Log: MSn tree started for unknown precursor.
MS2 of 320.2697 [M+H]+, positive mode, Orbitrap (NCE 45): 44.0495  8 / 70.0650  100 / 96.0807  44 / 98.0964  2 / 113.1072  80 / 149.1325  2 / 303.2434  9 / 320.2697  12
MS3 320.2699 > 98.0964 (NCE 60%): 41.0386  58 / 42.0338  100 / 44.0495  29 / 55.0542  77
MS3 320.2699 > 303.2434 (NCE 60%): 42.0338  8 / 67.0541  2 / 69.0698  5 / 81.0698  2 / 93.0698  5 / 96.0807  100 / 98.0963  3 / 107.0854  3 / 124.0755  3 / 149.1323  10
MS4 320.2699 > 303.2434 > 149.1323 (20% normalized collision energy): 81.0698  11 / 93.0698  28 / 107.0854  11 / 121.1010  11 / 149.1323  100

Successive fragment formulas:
C19H34N3O+ -(C13H22N2O)-> C6H12N+
C19H34N3O+ -(H3N)-> C19H31N2O+ -(C8H14N2O)-> C11H17+
Predicted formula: C19H33N3O
Tentative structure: CN(CC12CC3CC(CC(C3)C1)C2)C(=O)CN1CCC(N)CC1
